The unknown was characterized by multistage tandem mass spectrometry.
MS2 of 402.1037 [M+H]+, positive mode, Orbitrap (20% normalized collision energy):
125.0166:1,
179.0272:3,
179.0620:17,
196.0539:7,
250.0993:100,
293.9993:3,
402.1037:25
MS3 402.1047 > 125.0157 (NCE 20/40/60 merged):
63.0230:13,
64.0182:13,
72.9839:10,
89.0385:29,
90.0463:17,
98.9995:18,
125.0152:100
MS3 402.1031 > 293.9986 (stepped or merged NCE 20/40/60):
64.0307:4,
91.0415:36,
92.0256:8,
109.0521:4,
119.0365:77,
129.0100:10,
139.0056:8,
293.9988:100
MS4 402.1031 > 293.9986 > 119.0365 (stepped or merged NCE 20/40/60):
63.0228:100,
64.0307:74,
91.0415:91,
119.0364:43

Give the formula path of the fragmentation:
C20H21ClN3O2S+ -(C13H15N3O2S)-> C7H6Cl+
Question: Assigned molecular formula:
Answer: C20H20ClN3O2S
Question: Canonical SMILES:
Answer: O=C(NCCn1cnc2ccsc2c1=O)C1(c2ccc(Cl)cc2)CCCC1
